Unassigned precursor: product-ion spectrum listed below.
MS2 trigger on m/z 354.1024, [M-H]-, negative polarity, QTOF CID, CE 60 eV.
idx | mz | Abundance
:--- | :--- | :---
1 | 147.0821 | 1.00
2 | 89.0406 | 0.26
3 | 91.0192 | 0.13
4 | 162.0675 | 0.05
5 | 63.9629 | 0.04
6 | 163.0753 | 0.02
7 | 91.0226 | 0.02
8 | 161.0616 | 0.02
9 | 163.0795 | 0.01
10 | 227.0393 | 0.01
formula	C16H21NO6S
smiles	CC1OCCN(S(=O)(=O)c2cccc3c2OC(C)(C)C3)C1C(=O)O
